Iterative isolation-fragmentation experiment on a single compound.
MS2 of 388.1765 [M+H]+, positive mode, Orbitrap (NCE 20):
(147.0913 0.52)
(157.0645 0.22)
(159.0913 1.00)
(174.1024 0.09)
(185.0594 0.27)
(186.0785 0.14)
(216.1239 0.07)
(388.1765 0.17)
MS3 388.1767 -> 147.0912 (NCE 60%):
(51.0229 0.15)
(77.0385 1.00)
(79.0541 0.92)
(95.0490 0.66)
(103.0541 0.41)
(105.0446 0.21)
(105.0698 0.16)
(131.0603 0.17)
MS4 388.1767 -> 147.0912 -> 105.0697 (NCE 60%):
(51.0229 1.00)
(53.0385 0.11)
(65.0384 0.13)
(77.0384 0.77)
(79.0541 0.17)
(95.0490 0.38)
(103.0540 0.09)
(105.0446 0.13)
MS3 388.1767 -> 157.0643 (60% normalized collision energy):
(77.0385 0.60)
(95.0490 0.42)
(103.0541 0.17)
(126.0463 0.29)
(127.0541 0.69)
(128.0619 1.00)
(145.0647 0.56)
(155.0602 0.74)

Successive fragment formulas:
C22H22N5O2+ -(C11H13N5O)-> C11H9O+
{"formula": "C22H21N5O2", "smiles": "n1nc(CNC(=O)COc2ccc3ccccc3c2)n(-c2ccc(C)c(C)c2)n1"}
